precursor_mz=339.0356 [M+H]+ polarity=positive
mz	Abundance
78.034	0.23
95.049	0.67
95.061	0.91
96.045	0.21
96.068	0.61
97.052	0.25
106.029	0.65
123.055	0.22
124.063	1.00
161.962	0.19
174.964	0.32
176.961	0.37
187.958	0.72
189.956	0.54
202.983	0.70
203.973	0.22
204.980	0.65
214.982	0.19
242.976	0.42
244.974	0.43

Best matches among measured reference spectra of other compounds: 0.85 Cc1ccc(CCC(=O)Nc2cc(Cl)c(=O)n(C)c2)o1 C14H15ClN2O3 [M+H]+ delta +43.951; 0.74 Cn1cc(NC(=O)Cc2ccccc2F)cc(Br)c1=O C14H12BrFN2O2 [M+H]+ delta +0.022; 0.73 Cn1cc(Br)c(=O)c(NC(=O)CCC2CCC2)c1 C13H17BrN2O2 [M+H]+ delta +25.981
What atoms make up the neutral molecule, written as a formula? C14H15BrN2O3
Determine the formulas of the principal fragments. 187.958 C5H5BrN2O+, 124.063 C6H8N2O+, 95.061 C5H7N2+
What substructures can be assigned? amide; pyridine; furan; aryl bromide
Resolved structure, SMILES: Cc1ccc(CCC(=O)Nc2cc(Br)c(=O)n(C)c2)o1
Which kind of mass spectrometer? Bruker timsTOF Pro 2
CE: 60 eV
Collision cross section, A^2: 166.3
